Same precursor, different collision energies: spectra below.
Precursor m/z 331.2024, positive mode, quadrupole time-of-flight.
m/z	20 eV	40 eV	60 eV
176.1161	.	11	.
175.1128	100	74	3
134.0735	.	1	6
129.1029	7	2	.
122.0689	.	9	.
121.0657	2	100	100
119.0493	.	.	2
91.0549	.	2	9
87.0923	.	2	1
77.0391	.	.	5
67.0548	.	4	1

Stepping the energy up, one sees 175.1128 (C12H15O+) lose its lead to 121.0657 (C8H9O+).
1. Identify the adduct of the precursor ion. [M+H]+
2. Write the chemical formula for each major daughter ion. 175.1128 C12H15O+; 121.0657 C8H9O+
3. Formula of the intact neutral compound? C19H26N2O3
4. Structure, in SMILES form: COc1ccc(C2(C(=O)N3CCN(C(C)=O)CC3)CCCC2)cc1
